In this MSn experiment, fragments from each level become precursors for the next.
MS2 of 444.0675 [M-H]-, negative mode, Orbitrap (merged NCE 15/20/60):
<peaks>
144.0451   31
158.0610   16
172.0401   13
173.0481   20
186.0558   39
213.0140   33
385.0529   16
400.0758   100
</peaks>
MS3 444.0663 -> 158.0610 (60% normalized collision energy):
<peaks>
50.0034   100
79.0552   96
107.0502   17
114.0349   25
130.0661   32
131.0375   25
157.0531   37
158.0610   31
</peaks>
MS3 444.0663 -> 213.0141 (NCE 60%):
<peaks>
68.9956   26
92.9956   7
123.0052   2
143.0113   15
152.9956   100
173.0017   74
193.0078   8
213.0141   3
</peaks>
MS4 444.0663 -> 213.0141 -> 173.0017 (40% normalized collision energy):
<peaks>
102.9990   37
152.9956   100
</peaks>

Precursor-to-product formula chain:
C20H12F6NO4- -(C10H4F6O3)-> C10H8NO-
C20H12F6NO4- -(C12H9NO4)-> C8H3F6- -(F2H2)-> C8HF4-
{"formula": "C20H13F6NO4", "name": "PROTAC ERRalpha ligand 2", "smiles": "C(F)(F)(F)c1cc(C(F)(F)F)ccc1COc1ccc(C=C(C#N)C(=O)O)cc1OC"}
